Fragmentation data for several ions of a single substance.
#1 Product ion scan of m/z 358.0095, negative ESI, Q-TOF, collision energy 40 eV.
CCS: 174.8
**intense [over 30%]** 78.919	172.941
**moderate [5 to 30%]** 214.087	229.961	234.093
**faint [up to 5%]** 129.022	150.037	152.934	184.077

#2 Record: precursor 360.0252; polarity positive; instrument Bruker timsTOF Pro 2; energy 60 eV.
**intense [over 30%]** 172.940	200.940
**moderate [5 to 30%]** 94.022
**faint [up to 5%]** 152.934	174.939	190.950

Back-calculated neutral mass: 359.0168 from 358.0095 as [M-H]-, 359.0179 from 360.0252 as [M+H]+.
Question: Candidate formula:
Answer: C14H15BrFNO4
Question: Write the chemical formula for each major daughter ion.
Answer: from the [M+H]+ precursor, 172.940 C6H3BrF+; 94.022 C6H3F+
Question: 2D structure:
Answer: c1(C(=O)N(CC(=O)O)C2CCOCC2)ccc(Br)c(F)c1
